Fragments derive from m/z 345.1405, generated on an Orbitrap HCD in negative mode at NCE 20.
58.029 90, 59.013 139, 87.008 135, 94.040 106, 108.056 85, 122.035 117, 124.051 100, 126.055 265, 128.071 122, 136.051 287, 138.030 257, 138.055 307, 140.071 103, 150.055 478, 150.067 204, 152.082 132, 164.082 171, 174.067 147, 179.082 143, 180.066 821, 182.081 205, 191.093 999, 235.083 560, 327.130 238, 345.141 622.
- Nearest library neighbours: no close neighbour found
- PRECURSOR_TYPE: [M-H]-
- Candidate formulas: C11H24F2N4O4S (-2.5 ppm), C13H22N4O7 (-3.1 ppm), C18H28Cl2O2 (+3.3 ppm); 34 CHNOPSFCl formulas within 5 ppm
- Best-fit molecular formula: C13H22N4O7
- Annotate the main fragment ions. 180.066 C9H10NO3-, 150.055 C8H8NO2-, 138.055 C7H8NO2-, 136.051 C6H6N3O-, 126.055 C6H8NO2-
- What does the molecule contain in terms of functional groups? carboxylic acid; amide; alcohol; methoxy; guanidine
- Which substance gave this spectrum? Laninamivir
- Output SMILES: COC(C(O)CO)C1OC(C(=O)O)=CC(N=C(N)N)C1NC(C)=O
